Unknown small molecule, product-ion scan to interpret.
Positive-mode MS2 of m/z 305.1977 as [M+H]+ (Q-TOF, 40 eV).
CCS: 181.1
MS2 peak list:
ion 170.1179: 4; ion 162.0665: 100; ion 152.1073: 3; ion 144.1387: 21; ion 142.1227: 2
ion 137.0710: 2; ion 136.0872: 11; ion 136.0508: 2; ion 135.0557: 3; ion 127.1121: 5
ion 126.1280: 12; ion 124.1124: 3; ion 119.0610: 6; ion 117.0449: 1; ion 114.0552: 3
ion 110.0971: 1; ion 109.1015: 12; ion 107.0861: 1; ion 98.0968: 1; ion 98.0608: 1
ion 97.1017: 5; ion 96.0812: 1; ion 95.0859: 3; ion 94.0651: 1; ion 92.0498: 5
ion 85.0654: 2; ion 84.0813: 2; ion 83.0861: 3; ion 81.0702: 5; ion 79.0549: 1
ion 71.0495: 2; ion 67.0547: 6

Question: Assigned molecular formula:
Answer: C16H24N4O2
Question: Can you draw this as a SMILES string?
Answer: CCCC1(CO)CCN(C(=O)Nc2ccc(C3CC3)nn2)C1
